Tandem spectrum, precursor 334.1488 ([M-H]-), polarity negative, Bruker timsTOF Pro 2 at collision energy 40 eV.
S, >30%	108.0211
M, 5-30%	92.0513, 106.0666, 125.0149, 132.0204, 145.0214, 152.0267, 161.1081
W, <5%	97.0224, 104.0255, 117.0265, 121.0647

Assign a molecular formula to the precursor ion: C16H18F2N5O-. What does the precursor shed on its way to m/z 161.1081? C6H5F2N3O. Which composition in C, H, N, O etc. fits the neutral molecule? C16H19F2N5O. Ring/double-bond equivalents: 9. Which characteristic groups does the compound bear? aniline nitrogen, urea, benzene ring, piperazine, pyrazole. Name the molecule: N-[1-(2,2-difluoroethyl)-1H-pyrazol-4-yl]-4-phenylpiperazine-1-carboxamide. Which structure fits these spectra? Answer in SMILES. O=C(Nc1cnn(CC(F)F)c1)N1CCN(c2ccccc2)CC1.
